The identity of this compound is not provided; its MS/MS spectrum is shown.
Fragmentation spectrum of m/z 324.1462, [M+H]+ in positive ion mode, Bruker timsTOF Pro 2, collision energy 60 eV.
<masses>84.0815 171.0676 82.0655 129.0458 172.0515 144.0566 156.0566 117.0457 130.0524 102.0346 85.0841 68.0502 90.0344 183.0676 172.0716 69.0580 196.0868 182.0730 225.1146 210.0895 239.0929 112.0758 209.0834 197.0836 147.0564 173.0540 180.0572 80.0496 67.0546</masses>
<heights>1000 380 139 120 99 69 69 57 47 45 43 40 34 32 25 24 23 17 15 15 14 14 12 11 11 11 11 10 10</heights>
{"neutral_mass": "323.1382", "formula": "C17H17N5O2", "rdbe": "12", "smiles": "c1cnc2cc(-c3noc(C4(C)CCN(C(C)=O)C4)n3)ccc2n1", "name": "1-{3-methyl-3-[3-(quinoxalin-6-yl)-1,2,4-oxadiazol-5-yl]pyrrolidin-1-yl}ethan-1-one"}
